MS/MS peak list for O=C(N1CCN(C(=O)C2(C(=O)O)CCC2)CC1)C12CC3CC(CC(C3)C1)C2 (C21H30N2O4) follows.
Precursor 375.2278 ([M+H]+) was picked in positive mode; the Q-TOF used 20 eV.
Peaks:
135.118 : 100 "C10H15+", 195.113 : 92 "C10H15N2O2+", 375.228 : 68 "C21H31N2O4+", 347.232 : 10 "C20H31N2O3+", 211.108 : 5 "C10H15N2O3+", 221.202 : 4 "C14H25N2+", 163.112 : 3 "C11H15O+"
